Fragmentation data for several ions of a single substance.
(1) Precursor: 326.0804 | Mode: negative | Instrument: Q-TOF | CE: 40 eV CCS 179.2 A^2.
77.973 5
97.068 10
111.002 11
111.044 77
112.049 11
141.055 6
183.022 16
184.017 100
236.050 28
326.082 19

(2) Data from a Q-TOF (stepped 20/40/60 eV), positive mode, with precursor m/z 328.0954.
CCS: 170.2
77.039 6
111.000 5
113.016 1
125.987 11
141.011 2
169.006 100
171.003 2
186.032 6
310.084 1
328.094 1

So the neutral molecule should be 327.0877 from 326.0804 as [M-H]-; 327.0881 from 328.0954 as [M+H]+.
Formula	C15H18ClNO5
Fragments	from the [M-H]- precursor, 236.050 C12H11ClNO2-, 184.017 C8H7ClNO2-, 111.044 C6H7O2-, 111.002 C6H4Cl-, 97.068 C6H9O-
Smiles	COc1ccc(C(=O)NC2(CC(=O)O)CCOCC2)c(Cl)c1
